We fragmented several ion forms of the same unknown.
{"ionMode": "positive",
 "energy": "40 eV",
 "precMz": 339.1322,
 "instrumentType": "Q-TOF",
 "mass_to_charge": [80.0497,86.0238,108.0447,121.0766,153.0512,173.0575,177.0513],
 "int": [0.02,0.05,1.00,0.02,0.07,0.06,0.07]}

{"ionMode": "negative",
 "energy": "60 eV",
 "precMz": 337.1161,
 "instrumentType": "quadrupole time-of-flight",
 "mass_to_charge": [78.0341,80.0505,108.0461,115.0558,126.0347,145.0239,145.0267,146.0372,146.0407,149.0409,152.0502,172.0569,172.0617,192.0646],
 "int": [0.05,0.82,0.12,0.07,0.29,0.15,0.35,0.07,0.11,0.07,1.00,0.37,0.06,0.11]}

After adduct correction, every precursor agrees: 338.1249 from 339.1322 as [M+H]+; 338.1234 from 337.1161 as [M-H]-.
1. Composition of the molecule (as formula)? C17H17F3N2O2
2. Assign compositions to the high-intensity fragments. from the [M+H]+ precursor, 177.0513 C11H7F2+; 173.0575 C9H8F3+; 153.0512 C9H7F2+; 108.0447 C6H6NO+; 86.0238 C3H4NO2+
3. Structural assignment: c1ccc(C2CC(O)CN2C(=O)c2cc[nH]c2C)cc1C(F)(F)F
